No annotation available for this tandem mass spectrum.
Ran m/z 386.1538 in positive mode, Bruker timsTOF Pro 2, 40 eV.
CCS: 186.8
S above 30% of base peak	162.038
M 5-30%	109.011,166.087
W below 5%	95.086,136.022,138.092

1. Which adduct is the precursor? [M+H]+
2. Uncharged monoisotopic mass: 385.1460
3. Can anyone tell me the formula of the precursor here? C20H24N3O3S+
4. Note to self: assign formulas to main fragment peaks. 166.087 C9H12NO2+; 162.038 C9H8NS+
5. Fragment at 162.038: C9H8NS+
6. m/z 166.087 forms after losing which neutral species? C11H12N2OS
7. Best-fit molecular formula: C20H23N3O3S
8. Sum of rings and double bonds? 11
9. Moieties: amide; imide; benzene ring; thiazole
10. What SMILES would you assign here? CC(c1nc2ccccc2s1)N(C)C(=O)CN1C(=O)CC2(CCCC2)C1=O
11. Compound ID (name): N-[1-(1,3-benzothiazol-2-yl)ethyl]-2-{1,3-dioxo-2-azaspiro[4.4]nonan-2-yl}-N-methylacetamide
